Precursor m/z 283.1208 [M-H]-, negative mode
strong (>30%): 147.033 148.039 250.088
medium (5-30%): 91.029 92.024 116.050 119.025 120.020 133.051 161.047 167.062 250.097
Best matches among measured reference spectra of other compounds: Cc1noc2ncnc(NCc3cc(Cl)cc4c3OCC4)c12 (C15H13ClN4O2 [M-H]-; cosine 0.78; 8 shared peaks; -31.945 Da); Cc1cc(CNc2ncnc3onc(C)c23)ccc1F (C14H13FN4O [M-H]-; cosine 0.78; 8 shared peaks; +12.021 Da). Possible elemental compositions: C15H16N4O2 (+2.6 ppm), C10H17ClN8 (+5.7 ppm), C7H21ClN8S (-6.2 ppm), C12H26ClO3P (-9.6 ppm); 25 CHNOPSFCl formulas within 10 ppm. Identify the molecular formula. C15H16N4O2. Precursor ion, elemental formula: C15H15N4O2-. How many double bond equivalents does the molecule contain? 10. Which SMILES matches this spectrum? COCc1cccc(CNc2ncnc3onc(C)c23)c1. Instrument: Bruker timsTOF Pro 2. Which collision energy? 60 eV. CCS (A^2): 192.2.
